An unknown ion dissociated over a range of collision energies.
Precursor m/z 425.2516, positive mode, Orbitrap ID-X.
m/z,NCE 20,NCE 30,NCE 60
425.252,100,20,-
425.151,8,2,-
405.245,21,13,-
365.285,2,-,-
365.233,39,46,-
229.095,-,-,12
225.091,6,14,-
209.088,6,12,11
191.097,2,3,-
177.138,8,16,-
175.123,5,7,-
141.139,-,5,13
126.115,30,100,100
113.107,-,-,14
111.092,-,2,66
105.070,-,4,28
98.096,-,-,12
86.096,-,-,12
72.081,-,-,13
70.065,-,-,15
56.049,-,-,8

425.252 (C22H32F3N4O+) is most intense at low collision energy but is overtaken by 126.115 (C7H14N2+) at high collision energy.
What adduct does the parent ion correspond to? [M+H]+
Assigned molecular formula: C22H31F3N4O
Write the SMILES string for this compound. C(F)(F)(F)c1ccc(N2CCC(OCC#CCN3CCN(C(C)C)CC3)CC2)cn1
